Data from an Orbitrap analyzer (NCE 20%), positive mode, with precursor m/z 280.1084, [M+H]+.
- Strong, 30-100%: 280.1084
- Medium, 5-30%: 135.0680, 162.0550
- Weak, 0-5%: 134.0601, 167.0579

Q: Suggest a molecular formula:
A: C16H13N3O2
Q: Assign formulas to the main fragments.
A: 135.0680 C8H9NO+; 134.0601 C8H8NO+
Q: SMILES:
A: O=c1cc(-c2nc(-c3ccccc3)no2)cc(C2CC2)[nH]1
